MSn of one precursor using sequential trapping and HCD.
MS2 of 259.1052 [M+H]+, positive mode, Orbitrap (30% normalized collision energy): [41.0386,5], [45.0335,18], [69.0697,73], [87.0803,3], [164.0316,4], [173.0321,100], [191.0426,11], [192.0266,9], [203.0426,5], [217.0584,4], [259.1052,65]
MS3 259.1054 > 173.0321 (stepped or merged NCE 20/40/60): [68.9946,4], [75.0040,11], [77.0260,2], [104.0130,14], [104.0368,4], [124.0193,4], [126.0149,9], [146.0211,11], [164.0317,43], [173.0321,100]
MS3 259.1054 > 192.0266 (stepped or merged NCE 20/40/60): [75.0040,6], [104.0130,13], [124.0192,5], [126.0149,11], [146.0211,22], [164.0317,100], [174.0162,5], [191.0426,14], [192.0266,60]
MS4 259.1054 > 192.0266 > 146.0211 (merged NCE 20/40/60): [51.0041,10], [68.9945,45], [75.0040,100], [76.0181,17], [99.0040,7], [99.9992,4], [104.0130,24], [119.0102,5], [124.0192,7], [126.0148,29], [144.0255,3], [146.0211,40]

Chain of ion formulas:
C12H14F3N2O+ -(C5H10O)-> C7H4F3N2+
Question: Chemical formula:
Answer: C12H13F3N2O
Question: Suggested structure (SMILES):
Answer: CC(C)C1COC(c2ccc(C(F)(F)F)cn2)=N1
